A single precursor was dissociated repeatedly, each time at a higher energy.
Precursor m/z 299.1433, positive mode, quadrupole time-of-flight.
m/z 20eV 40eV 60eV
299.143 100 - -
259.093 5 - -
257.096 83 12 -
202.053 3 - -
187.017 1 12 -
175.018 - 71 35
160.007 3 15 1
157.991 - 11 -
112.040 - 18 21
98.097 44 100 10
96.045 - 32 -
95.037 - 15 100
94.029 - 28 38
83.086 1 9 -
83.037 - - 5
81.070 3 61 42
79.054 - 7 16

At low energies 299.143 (C14H23N2O3S+) dominates the spectrum; 95.037 (C5H5NO+) does so at high energies.
1. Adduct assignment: [M+H]+
2. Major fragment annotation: 257.096 C11H17N2O3S+, 187.017 C6H7N2O3S+, 160.007 C5H6NO3S+, 157.991 C5H4NO3S+, 98.097 C6H12N+, 96.045 C5H6NO+, 95.037 C5H5NO+, 94.029 C5H4NO+
3. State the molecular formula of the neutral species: C14H22N2O3S
4. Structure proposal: CC(C)Oc1cncc(S(=O)(=O)N2CCCC2(C)C)c1
